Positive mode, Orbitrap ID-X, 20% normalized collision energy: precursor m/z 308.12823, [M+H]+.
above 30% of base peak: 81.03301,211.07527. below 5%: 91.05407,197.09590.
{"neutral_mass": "307.1208", "formula": "C19H17NO3", "precursor_ion": "C19H18NO3+", "fragments": "211.07527 C14H11O2+, 91.05407 C7H7+, 81.03301 C5H5O+", "smiles": "O=C(NCc1ccco1)c1cccc(OCc2ccccc2)c1"}
